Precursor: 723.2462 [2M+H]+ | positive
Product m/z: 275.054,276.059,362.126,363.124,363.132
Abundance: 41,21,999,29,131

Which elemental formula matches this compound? C18H20ClN3O3. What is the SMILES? c1(Cl)cc(NCc2ccn(C)c(=O)c2)ccc1C(=O)N1CCOCC1. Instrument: Bruker timsTOF Pro 2. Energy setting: 20 eV. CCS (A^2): 255.1.
